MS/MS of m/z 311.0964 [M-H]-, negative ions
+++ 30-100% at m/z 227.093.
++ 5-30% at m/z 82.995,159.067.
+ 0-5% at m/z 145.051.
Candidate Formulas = C8H17F5N4OS (-2.1 ppm), C9H13FN10S (+2.4 ppm), C16H16N4OS (-2.6 ppm), C10H18ClF5N2O (+2.9 ppm); 25 CHNOPSFCl formulas within 5 ppm
Formula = C16H16N4OS
Fragments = 227.093 C12H11N4O-; 159.067 C8H7N4-; 145.051 C7H5N4-; 82.995 C4H3S-
Smiles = OC(CNc1ncnc2ncccc12)(c1cccs1)C1CC1
Instrument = Orbitrap ID-X
Collision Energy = 30% (normalized)
